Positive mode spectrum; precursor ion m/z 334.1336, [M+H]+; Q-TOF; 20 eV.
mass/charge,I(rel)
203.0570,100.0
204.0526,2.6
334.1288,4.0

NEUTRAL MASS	333.1259
CANDIDATE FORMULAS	C15H19N5O2S (+1.1 ppm), C10H25FN3O4PS (-7.3 ppm), C13H18F3N5S (+8.5 ppm), C15H24FNO2S2 (+9.2 ppm); 55 CHNOPSFCl formulas within 10 ppm
FORMULA	C15H19N5O2S
SMILES	Cc1c(C(=O)NC2CCSC(C)C2)cnn1-c1ccc(=O)[nH]n1
